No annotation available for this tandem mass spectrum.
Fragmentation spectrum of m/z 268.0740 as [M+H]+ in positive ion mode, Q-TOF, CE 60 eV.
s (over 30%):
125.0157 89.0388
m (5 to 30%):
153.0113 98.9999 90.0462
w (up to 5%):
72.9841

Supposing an [M+H]+ ion, M works out to 268.0740 - 1.0073 = 267.0667 Da.
formula_candidates=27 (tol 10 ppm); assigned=C13H14ClNO3; error=+1.9 ppm; rdbe=7
Fragments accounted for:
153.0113 C8H6ClO+, loss of C5H9NO2
125.0157 C7H6Cl+, loss of C6H9NO3; chlorobenzyl
90.0462 C7H6+, loss of C6H9ClNO3
89.0388 C7H5+, loss of C6H10ClNO3
Substructures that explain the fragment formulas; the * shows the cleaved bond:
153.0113 *C(=O)c1ccc(Cl)cc1C
125.0157 *c1ccc(Cl)cc1C
90.0462 *c1ccc(*)c(C)c1
89.0388 *c1ccc(*)c(C)c1
Result: 1-(4-chloro-2-methylbenzoyl)pyrrolidine-3-carboxylic acid | C13H14ClNO3 | Cc1cc(Cl)ccc1C(=O)N1CCC(C(=O)O)C1
WARNING: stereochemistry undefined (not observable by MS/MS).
